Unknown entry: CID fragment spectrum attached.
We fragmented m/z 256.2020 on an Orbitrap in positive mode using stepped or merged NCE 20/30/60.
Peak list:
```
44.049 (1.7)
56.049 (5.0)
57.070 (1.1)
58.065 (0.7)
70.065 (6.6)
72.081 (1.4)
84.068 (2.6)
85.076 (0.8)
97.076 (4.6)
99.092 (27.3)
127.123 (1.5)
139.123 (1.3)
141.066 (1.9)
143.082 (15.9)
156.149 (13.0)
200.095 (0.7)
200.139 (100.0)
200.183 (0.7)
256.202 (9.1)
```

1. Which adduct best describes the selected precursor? [M+H]+
2. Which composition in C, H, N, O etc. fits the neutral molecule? C13H25N3O2
3. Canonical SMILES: CC(C)(C)OC(=O)N1CCN(CC2CNC2)CC1
